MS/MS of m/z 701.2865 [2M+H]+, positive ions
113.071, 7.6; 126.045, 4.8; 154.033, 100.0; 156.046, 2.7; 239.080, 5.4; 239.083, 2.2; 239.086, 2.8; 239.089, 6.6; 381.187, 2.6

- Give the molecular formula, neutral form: C16H22N4O3S
- The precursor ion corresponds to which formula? C32H45N8O6S2+
- Label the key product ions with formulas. 154.033 C7H8NOS+; 113.071 C5H9N2O+
- RDBE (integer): 8
- Propose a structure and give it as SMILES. CC(C)c1nnc(C2COCCN2C(=O)c2cnc(C(C)C)s2)o1
- Common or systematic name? 3-[5-(propan-2-yl)-1,3,4-oxadiazol-2-yl]-4-[2-(propan-2-yl)-1,3-thiazole-5-carbonyl]morpholine
- Instrument: Bruker timsTOF Pro 2
- CE: 60 eV
- Collision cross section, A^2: 256.8
